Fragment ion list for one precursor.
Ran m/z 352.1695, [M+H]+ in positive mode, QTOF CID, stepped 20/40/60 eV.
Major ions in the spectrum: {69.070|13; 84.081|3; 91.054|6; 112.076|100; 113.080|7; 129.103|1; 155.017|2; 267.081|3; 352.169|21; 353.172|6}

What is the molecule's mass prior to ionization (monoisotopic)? 351.1617. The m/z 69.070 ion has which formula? C5H9+. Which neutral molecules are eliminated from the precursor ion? C5H11N (piperidine) to 267.081. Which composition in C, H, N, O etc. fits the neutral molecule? C17H25N3O3S. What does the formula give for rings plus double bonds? 7. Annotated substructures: sulfonamide; urea; benzene ring; piperidine; piperazine. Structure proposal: Cc1ccc(S(=O)(=O)N2CCN(C(=O)N3CCCCC3)CC2)cc1. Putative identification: 1-(4-methylbenzenesulfonyl)-4-(piperidine-1-carbonyl)piperazine.
